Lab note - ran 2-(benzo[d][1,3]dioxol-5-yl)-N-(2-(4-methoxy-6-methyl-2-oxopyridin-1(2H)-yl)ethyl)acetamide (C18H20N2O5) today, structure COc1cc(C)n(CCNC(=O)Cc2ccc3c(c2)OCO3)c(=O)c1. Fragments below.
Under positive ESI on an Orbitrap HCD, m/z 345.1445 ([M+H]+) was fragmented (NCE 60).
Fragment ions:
Dominant, >30%: 135.0439 166.0862 | Intermediate, 5-30%: 140.0705 206.0812 | Minor, <5%: 44.0495
